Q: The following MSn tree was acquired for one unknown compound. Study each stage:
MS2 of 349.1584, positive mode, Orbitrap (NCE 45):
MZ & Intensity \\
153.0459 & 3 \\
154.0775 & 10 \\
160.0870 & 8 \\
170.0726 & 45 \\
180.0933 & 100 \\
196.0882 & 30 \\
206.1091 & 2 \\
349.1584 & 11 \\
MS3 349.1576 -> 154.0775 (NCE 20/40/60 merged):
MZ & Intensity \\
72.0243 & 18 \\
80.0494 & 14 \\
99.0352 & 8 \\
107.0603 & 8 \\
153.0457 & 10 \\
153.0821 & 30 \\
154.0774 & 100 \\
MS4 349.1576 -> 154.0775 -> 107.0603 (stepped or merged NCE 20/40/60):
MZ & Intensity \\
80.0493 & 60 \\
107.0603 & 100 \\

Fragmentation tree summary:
C16H19F2N6O+ -(C9H10FN3O)-> C7H9FN3+ -(CH2FN)-> C6H7N2+
- Precursor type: [M+H]+
- Elemental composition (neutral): C16H18F2N6O
- Candidate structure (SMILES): n1cnc(C2CC2)c(F)c1N1CCN(c2nc(C)c(F)c(=O)[nH]2)CC1
